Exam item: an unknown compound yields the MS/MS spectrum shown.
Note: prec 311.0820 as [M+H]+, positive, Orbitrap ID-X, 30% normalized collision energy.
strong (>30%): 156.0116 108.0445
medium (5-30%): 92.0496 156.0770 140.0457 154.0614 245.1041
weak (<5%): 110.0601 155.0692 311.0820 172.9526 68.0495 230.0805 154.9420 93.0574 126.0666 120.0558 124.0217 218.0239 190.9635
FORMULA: C12H14N4O4S
SMILES: COc1ncnc(NS(=O)(=O)c2ccc(N)cc2)c1OC
NAME: Sulfadoxine
